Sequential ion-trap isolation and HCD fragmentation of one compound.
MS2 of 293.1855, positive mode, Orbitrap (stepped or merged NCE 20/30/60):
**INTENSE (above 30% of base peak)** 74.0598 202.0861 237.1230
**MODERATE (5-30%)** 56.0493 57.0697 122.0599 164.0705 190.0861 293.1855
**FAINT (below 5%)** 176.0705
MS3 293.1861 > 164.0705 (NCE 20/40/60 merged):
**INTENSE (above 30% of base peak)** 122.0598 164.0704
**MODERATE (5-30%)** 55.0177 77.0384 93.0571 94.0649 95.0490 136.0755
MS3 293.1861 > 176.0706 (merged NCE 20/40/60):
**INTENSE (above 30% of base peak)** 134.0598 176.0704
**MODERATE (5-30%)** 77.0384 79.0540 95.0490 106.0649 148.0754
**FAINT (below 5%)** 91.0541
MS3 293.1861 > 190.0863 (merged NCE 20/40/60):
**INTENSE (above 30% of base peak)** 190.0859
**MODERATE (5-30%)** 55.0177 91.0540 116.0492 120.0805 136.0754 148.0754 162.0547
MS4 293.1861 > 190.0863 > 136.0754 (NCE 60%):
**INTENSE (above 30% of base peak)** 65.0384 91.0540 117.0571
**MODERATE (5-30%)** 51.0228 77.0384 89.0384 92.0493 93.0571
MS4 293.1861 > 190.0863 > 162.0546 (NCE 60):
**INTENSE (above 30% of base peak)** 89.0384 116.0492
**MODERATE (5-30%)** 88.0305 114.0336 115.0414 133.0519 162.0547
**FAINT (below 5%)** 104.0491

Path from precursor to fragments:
C16H25N2O3+ -(C7H15NO)-> C9H10NO2+
C16H25N2O3+ -(C6H15NO)-> C10H10NO2+
C16H25N2O3+ -(C5H13NO)-> C11H12NO2+ -(C3H2O)-> C8H10NO+
C16H25N2O3+ -(C5H13NO)-> C11H12NO2+ -(C2H4)-> C9H8NO2+
ADDUCT	[M+H]+
FORMULA	C16H24N2O3
NAME	Carteolol
SMILES	c1ccc2c(c1OCC(O)CNC(C)(C)C)CCC(=O)N2
